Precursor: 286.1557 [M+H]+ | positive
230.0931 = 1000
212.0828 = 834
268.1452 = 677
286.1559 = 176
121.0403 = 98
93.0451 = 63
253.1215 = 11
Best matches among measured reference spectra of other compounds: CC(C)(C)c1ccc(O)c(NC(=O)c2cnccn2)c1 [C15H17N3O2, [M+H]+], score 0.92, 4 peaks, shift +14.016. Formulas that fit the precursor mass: C9H19N9S (0.0 ppm), C16H19N3O2 (+2.4 ppm), C10H21F2N3O4 (-5.6 ppm); 20 CHNOPSFCl formulas within 10 ppm. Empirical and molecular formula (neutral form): C16H19N3O2. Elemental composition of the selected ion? C16H20N3O2+. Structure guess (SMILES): Cc1cnc(C(=O)Nc2cc(C(C)(C)C)ccc2O)cn1. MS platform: Bruker timsTOF Pro 2. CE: 20 eV. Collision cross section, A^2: 172.1.
